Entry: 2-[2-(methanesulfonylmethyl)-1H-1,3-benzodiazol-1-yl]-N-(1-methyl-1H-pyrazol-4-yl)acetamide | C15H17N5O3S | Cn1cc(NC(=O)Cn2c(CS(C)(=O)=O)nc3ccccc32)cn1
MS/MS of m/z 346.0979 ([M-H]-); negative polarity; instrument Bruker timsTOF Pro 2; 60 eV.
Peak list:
130.054 (100) = C8H6N2-
63.964 (51) = O2S-
78.986 (37) = CH3O2S-
143.060 (26)
145.075 (22) = C9H9N2-
117.045 (11) = C7H5N2-
147.056 (9)
131.068 (8)
145.079 (5)
169.036 (4)
141.045 (4)
143.064 (3)
145.044 (3)
170.050 (3)
131.062 (2) = C8H7N2-
